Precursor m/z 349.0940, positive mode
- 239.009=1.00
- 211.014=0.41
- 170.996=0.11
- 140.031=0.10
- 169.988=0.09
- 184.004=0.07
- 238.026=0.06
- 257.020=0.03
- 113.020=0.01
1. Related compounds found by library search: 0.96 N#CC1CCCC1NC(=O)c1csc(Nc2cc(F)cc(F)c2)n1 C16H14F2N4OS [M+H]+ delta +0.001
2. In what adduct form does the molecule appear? [M+H]+
3. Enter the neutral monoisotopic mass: 348.0856
4. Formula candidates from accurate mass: C16H14F2N4OS (+3.1 ppm), C10H16F4N4O3S (-3.4 ppm), C15H16ClF3N2O2 (+4.3 ppm), C13H20F4O2S2 (+7.6 ppm), C13H10F2N8O2 (-7.9 ppm); 105 CHNOPSFCl formulas within 10 ppm
5. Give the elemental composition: C16H14F2N4OS
6. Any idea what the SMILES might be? N#CC1CCC(NC(=O)c2csc(Nc3cc(F)cc(F)c3)n2)C1
7. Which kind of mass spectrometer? Bruker timsTOF Pro 2
8. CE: 40 eV
9. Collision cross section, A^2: 182.8
